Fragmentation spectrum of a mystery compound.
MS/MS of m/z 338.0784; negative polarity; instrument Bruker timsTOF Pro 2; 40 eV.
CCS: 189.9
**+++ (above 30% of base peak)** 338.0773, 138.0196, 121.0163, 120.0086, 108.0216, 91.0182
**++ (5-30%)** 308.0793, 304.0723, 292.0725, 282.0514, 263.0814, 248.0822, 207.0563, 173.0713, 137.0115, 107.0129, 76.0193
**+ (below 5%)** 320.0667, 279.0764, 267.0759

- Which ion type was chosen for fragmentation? [M-H]-
- Formula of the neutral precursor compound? C17H13N3O5
- Annotated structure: Cc1cnc(-c2cccc(NC(=O)c3ccc([N+](=O)[O-])c(O)c3)c2)o1
